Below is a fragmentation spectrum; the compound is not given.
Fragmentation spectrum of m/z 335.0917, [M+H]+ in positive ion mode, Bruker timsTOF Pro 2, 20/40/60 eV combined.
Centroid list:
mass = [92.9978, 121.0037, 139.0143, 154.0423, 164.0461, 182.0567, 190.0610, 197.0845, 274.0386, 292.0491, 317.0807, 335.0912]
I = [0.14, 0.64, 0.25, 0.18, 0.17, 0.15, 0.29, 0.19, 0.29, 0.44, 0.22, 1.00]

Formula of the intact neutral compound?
C15H15ClN4O3
Annotated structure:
O=C(O)c1cc(C(=O)N2CCN(c3cccc(Cl)c3)CC2)n[nH]1
